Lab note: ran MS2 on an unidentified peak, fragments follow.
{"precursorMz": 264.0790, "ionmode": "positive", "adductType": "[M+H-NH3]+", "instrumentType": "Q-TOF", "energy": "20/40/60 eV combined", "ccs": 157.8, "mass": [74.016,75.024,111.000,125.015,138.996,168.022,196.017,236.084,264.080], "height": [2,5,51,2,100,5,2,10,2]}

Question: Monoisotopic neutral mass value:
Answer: 280.0979
Question: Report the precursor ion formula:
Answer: C14H15ClNO2+
Question: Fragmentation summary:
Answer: 236.084 C13H15ClNO+; 168.022 C8H7ClNO+; 138.996 C7H4ClO+; 111.000 C6H4Cl+; 75.024 C6H3+
Question: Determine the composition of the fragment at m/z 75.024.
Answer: C6H3+
Question: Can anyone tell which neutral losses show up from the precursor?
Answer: CO (carbon monoxide) to 236.084
Question: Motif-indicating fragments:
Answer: 125.015 = chlorobenzyl
Question: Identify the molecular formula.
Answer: C14H17ClN2O2
Question: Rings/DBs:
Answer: 7
Question: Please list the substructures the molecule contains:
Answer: amide, benzene ring, aryl chloride
Question: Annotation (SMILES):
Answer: NC(=O)CN(C(=O)c1cccc(Cl)c1)C1CCCC1
